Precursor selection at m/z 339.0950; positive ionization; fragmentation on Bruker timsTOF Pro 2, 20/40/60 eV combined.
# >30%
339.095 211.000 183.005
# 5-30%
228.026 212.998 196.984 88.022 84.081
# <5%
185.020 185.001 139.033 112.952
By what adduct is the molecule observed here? [M+H]+
Top-ranked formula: C14H18N4O2S2
Resolved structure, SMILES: CN(C)c1nc2sc(C(=O)NC3CCCCNC3=O)cc2s1
